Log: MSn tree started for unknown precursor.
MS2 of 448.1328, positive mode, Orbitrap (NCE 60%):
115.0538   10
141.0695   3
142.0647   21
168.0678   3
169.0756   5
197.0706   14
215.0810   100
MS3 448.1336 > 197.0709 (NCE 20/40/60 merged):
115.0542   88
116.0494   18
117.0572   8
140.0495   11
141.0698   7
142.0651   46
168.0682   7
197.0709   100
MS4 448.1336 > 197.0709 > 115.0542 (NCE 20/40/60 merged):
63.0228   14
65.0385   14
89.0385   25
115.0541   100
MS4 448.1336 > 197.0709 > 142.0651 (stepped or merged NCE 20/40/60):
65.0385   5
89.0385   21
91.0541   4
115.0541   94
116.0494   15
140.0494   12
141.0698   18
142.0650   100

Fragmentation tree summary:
C24H22N3O4S+ -(C12H13NO3S)-> C12H9N2O+ -(C2HNO)-> C10H8N+
{"adduct": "[M+H]+", "formula": "C24H21N3O4S", "class": "Benzenoids > Naphthalenes", "smiles": "CCOc1c(C(=O)OC)sc2ccc(NC(=O)c3[nH]nc4c3CCc3ccccc3-4)cc12", "name": "METHYL 5-{1H,4H,5H-BENZO[G]INDAZOLE-3-AMIDO}-3-ETHOXY-1-BENZOTHIOPHENE-2-CARBOXYLATE"}
